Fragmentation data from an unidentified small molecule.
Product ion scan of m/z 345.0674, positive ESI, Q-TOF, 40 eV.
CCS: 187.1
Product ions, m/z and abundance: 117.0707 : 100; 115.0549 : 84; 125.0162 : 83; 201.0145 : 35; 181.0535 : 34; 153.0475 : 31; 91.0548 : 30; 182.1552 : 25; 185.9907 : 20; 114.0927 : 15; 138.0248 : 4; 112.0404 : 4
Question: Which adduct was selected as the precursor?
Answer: [M+H]+
Question: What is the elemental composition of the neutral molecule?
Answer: C14H17ClN2O4S
Question: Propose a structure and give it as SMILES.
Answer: c1(Cl)ccc(C(C)C)cc1S(=O)(=O)NC1CC(=O)N(C)C1=O
